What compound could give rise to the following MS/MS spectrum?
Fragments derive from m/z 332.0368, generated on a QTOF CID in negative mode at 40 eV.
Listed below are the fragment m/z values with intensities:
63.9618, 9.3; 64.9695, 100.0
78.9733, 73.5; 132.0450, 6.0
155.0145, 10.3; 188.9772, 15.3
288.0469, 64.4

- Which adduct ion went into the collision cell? [M-H]-
- Determine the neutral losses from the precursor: CO2 (carbon dioxide) to 288.0469
- Which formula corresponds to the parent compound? C13H16ClNO5S
- SMILES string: Cc1cccc(Cl)c1S(=O)(=O)N1CCOCC1CC(=O)O
